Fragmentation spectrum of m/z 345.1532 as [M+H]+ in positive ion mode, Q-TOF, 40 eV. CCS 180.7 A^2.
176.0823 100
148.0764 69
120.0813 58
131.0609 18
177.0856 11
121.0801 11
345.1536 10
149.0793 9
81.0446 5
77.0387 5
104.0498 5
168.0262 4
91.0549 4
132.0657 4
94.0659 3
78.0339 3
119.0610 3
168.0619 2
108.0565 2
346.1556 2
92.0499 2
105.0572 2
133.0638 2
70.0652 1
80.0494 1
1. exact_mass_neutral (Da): 344.1449
2. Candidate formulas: C10H25FN6O2S2 (-1.5 ppm), C18H18F2N4O (+3.1 ppm), C11H26FN4O3PS (+3.5 ppm), C12H20N6O6 (+4.3 ppm), C17H28O3S2 (-6.0 ppm); 62 CHNOPSFCl formulas within 10 ppm
3. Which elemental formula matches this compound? C18H18F2N4O
4. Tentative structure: O=C(c1ccc(N2CCCC2)nn1)N1CCCc2cc(F)c(F)cc21
